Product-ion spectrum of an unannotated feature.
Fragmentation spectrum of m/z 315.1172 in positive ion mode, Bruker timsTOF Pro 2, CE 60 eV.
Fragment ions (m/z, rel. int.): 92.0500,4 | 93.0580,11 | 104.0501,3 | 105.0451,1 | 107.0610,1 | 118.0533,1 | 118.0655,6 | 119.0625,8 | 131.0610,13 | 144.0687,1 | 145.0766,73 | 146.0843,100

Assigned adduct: [M+H]+. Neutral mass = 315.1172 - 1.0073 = 314.1099 Da.
Elemental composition C17H18N2O2S (+3.3 ppm, RDBE 10), picked from 52 formulas within 10 ppm.
The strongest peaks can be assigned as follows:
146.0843 C9H10N2+, loss of C8H9O2S
145.0766 C9H9N2+, loss of C8H10O2S
131.0610 C8H7N2+, loss of C9H12O2S
Portions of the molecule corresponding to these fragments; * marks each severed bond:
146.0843 *Cc1cn2cccc(C)c2n1
145.0766 *Cc1cn2cccc(C)c2n1
131.0610 *c1cn2cccc(C)c2n1
The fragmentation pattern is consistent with COCc1ccc(S(=O)Cc2cn3cccc(C)c3n2)cc1, formula C17H18N2O2S.
